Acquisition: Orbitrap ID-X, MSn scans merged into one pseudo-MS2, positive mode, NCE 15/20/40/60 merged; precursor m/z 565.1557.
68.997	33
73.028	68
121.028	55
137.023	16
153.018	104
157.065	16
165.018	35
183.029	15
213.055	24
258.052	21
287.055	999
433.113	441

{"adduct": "[M+H]+", "formula": "C26H28O14", "neutral_losses": "C5H8O4 (an anhydropentose) to 433.113", "class": "Flavonoid glycosides", "groups": "phenol, alcohol, glycoside, benzene ring", "smiles": "O(c1c(-c2ccc(O)cc2)oc2cc(OC3OC(C)C(O)C(O)C3O)cc(O)c2c1=O)C1OCC(O)C(O)C1O", "name": "Kaenpferol 3-xyloside 7-rhamnoside"}
